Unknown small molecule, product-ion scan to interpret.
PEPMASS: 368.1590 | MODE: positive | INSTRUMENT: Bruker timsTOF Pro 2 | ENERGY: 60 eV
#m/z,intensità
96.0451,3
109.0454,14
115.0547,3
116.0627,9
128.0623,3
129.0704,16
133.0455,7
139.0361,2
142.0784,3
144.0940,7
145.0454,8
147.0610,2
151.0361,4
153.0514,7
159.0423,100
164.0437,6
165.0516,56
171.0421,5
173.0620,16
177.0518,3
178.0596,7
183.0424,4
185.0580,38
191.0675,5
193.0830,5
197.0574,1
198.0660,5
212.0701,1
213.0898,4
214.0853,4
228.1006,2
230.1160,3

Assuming [M+H]+, what neutral mass results? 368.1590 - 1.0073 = 367.1517 Da.
77 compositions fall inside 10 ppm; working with C18H20F3N3O2 (+2.6 ppm; RDBE 9).
Product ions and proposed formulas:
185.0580 C10H8F3+, loss of C8H13N3O2
171.0421 C9H6F3+, loss of C9H15N3O2
165.0516 C10H7F2+, loss of C8H14FN3O2
159.0423 C8H6F3+, loss of C10H15N3O2
153.0514 C9H7F2+, loss of C9H14FN3O2
129.0704 C10H9+, loss of C8H12F3N3O2
109.0454 C7H6F+, loss of C11H15F2N3O2
Fragment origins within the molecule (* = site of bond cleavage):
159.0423 *C(*)c1ccc(C(F)(F)F)cc1
What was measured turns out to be Cc1cc(CNC(=O)N2CCC(c3ccc(C(F)(F)F)cc3)CC2)no1, i.e. C18H20F3N3O2.
